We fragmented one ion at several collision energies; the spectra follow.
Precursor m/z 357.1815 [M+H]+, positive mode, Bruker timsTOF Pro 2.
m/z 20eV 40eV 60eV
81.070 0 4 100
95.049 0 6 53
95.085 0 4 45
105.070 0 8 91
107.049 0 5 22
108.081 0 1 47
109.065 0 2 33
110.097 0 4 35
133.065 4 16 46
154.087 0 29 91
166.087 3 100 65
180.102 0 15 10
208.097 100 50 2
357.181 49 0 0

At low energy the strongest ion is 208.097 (C11H14NO3+), but at high energy 81.070 (C6H9+) outgrows it.
fragments	208.097 C11H14NO3+, 180.102 C10H14NO2+, 166.087 C9H12NO2+, 154.087 C8H12NO2+, 133.065 C9H9O+, 110.097 C7H12N+, 109.065 C7H9O+, 108.081 C7H10N+
formula	C20H24N2O4
smiles	O=C(CCN1C(=O)C2CCCCC2C1=O)NC1COc2ccccc2C1
